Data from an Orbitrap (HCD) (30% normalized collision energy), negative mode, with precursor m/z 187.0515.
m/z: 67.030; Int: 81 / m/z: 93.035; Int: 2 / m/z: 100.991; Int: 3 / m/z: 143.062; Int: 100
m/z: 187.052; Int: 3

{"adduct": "[M-H]-", "formula": "C10H8N2O2", "rdbe": "8", "groups": "carboxylic acid, benzene ring, imidazole", "name": "3-(1H-imidazol-1-yl)benzoic acid", "smiles": "O=C(O)c1cccc(-n2ccnc2)c1"}
